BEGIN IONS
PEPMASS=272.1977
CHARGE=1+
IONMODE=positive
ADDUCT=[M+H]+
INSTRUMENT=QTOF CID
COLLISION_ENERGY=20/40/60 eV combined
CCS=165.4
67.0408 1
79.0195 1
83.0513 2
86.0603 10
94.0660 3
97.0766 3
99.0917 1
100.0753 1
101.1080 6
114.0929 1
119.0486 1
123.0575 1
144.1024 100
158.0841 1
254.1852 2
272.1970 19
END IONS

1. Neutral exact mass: 271.1896
2. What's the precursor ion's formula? C13H26N3O3+
3. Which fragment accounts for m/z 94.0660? C6H8N+
4. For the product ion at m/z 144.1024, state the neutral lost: C6H12N2O
5. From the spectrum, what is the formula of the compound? C13H25N3O3
6. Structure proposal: COC1CC(CO)N(CC(=O)N2CCN(C)CC2)C1
7. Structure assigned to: 2-[(2S,4R)-2-(hydroxymethyl)-4-methoxypyrrolidin-1-yl]-1-(4-methylpiperazin-1-yl)ethan-1-one
